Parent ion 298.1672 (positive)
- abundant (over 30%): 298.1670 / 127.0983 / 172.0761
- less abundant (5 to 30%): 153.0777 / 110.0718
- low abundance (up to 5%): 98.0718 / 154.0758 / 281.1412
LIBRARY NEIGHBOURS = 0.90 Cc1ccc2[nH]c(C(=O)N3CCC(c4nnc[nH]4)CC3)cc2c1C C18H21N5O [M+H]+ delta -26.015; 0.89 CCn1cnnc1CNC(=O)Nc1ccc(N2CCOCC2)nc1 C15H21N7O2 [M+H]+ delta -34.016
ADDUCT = [M+H]+
FORMULA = C16H19N5O
PRECURSOR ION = C16H20N5O+
GROUPS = amide; benzene ring; indole
SMILES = Cc1ccc2[nH]c(C(=O)NCc3nnc(C)n3C)cc2c1C
NAME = N-[(4,5-dimethyl-4H-1,2,4-triazol-3-yl)methyl]-4,5-dimethyl-1H-indole-2-carboxamide
INSTRUMENT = Bruker timsTOF Pro 2
COLLISION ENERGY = 20 eV
